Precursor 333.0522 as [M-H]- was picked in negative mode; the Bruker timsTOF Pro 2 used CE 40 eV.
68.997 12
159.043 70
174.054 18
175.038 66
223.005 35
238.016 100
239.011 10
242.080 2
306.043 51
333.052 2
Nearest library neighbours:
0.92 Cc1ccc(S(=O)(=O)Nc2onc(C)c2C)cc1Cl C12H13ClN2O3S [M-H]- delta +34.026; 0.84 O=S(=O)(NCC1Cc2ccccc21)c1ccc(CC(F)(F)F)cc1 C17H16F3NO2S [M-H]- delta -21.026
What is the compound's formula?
C13H13F3N2O3S
Which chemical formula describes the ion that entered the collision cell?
C13H12F3N2O3S-
Annotated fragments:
238.016 C8H7F3NO2S-, 223.005 C8H6F3O2S-, 159.043 C8H6F3-
Can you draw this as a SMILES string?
Cc1noc(NS(=O)(=O)c2ccc(CC(F)(F)F)cc2)c1C
